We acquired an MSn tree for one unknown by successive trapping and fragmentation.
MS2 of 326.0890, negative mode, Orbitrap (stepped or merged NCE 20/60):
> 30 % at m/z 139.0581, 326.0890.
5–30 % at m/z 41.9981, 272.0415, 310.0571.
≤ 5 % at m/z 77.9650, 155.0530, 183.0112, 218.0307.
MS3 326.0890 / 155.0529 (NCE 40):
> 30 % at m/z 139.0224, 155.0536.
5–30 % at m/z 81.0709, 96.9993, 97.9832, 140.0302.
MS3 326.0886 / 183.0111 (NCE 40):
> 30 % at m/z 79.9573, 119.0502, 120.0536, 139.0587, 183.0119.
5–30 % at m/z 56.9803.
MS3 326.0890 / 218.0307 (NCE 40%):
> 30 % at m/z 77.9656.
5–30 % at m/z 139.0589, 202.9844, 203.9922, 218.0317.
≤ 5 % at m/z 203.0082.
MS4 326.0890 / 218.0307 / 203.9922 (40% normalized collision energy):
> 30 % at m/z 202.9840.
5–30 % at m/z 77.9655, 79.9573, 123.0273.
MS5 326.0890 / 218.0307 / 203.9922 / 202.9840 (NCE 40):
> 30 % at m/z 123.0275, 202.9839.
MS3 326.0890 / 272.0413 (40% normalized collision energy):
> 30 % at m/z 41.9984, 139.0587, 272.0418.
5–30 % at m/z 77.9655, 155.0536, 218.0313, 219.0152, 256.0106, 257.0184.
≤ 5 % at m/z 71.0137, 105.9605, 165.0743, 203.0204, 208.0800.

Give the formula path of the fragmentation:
C15H20NO3S2-, minus C7H8O gives C8H12NO2S2-
C15H20NO3S2-, minus C4H6 gives C11H14NO3S2-
ADDUCT: [M-H]-
FORMULA: C15H21NO3S2
SMILES: CC(C)(C)c1ccc(S(=O)(=O)NC(=O)C2CC=CCC2)s1
